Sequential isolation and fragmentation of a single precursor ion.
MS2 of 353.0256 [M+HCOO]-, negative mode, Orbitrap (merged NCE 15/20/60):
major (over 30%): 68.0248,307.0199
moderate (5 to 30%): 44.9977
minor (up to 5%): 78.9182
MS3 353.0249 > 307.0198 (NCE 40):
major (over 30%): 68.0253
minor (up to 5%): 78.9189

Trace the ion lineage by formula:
C13H14BrN4O3- -(CH2O2)-> C12H12BrN4O-
1. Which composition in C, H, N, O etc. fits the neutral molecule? C12H13BrN4O
2. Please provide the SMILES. CC(CNC(=O)c1cccc(Br)c1)n1cncn1
